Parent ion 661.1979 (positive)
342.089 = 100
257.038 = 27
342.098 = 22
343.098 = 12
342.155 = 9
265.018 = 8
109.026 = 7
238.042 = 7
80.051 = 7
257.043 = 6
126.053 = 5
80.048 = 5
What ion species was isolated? [2M+Na]+
Chemical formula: C14H16F3NO4
Formula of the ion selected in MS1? C28H32F6N2NaO8+
Give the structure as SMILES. CC(C)(NC(=O)CCc1ccccc1OC(F)(F)F)C(=O)O
Instrument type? Bruker timsTOF Pro 2
Collision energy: 60 eV
CCS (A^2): 225.4
